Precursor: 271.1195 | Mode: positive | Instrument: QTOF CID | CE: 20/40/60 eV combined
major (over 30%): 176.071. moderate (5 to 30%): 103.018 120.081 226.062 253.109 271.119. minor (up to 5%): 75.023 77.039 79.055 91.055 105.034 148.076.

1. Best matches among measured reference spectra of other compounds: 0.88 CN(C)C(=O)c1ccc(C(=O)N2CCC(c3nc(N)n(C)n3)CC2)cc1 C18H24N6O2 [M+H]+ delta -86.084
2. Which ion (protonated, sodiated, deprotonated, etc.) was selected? [M+H]+
3. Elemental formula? C14H14N4O2
4. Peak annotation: 253.109 C14H13N4O+, 226.062 C12H8N3O2+, 176.071 C10H10NO2+, 120.081 C8H10N+, 105.034 C7H5O+, 103.018 C7H3O+, 91.055 C7H7+, 75.023 C6H3+
5. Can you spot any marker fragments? 105.034 = benzoyl; 77.039 = phenyl
6. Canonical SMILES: c1cncc(NC(=O)c2ccc(C(=O)N(C)C)cc2)n1
